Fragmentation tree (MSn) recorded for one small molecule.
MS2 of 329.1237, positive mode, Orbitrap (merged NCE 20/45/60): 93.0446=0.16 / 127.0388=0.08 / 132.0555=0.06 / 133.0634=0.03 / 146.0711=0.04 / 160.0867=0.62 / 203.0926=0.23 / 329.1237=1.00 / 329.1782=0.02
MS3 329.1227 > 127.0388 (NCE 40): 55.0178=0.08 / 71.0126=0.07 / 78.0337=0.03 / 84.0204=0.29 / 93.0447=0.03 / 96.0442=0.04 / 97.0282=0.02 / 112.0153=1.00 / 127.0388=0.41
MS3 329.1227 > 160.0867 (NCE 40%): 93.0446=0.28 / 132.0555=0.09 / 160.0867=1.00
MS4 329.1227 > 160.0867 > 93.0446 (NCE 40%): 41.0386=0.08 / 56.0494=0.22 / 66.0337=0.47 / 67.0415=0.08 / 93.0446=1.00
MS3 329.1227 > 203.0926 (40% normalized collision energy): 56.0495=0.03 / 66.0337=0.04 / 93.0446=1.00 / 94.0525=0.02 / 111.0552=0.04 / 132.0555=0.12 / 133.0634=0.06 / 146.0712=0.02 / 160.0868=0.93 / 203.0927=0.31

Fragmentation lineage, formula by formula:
C16H17N4O4+ -(C10H10N4O)-> C6H7O3+
C16H17N4O4+ -(C7H7NO4)-> C9H10N3+
C16H17N4O4+ -(C6H6O3)-> C10H11N4O+
1. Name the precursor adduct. [M+H]+
2. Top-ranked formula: C16H16N4O4
3. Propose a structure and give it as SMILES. COc1coc(C(=O)NCCCc2nnc3ccccn23)cc1=O
